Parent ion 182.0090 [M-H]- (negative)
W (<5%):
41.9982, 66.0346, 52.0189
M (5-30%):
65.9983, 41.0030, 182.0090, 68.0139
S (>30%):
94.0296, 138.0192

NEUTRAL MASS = 183.0168
FORMULA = C7H5NO5
FRAGMENTS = 138.0192 C6H4NO3-, 94.0296 C5H4NO-, 66.0346 C4H4N-
CLASS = Pyridinecarboxylic acids and derivatives
SMILES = O=C(O)c1cc(=O)cc(C(=O)O)[nH]1
NAME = Chelidamic acid
INSTRUMENT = Orbitrap ID-X, MSn scans merged into one pseudo-MS2
COLLISION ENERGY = merged NCE 20/30/40/60
